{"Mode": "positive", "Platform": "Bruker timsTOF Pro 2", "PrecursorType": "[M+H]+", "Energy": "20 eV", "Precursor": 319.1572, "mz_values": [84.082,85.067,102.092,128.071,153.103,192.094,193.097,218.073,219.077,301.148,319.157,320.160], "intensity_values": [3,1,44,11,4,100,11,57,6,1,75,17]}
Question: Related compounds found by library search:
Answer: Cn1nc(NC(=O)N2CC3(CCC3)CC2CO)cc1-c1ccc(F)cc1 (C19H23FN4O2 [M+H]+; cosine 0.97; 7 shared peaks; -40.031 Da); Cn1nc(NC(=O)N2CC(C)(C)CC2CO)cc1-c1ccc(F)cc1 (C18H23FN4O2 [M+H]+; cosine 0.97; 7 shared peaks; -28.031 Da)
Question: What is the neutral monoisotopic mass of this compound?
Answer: 318.1492
Question: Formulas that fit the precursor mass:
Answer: C16H19FN4O2 (+2.3 ppm), C12H24F2O7 (+2.9 ppm), C11H19F5N4O (+6.4 ppm); 38 CHNOPSFCl formulas within 10 ppm
Question: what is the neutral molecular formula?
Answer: C16H19FN4O2
Question: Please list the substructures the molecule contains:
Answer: alcohol, urea, benzene ring, pyrrolidine, pyrazole, aryl fluoride
Question: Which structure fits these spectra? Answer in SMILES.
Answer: O=C(Nc1cc(-c2ccc(F)cc2)n(C)n1)N1CCCC1CO
